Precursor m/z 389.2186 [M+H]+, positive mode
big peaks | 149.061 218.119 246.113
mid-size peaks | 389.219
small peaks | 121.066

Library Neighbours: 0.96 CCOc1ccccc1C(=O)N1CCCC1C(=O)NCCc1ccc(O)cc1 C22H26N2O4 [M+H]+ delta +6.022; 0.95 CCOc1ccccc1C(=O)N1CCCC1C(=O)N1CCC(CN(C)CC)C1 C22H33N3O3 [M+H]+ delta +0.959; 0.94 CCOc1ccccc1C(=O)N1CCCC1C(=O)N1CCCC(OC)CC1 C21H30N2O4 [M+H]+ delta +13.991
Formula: C20H28N4O4
Groups: amide, tertiary amine, benzene ring, piperazine, pyrrolidine
Smiles: CCOc1ccccc1C(=O)N1CCCC1C(=O)N1CCN(CC(N)=O)CC1
Instrument: Bruker timsTOF Pro 2
Collision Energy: 20 eV
Ccs: 189.4
